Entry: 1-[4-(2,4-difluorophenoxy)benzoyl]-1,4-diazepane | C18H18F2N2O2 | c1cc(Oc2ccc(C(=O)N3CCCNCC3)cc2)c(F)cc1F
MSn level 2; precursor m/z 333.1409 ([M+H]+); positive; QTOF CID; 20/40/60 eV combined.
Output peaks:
<pre>
151.036[17]
157.046[4]
177.052[32] "C11H7F2+"
233.042[100] "C13H7F2O2+"
290.100[2] "C16H14F2NO2+"
333.141[20] "C18H19F2N2O2+"
</pre>
